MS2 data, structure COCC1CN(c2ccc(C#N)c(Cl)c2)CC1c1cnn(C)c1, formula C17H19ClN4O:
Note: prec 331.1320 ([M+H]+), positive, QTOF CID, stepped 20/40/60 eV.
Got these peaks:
big peaks (30-100%) | 165.023 / 331.132
mid-size peaks (5-30%) | 95.061 / 135.093 / 167.119
small peaks (0-5%) | 94.066 / 129.046 / 130.051 / 135.996 / 163.007 / 217.054 / 299.107
